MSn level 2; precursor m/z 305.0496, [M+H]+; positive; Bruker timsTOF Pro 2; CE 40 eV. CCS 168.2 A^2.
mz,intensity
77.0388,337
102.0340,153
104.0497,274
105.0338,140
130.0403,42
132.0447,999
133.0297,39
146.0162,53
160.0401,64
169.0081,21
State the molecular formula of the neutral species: C15H10ClFN2O2. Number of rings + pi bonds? 11. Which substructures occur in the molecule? amide, benzene ring, aryl fluoride, aryl chloride. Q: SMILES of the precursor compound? O=C(Cc1noc2ccccc12)Nc1ccc(Cl)c(F)c1.
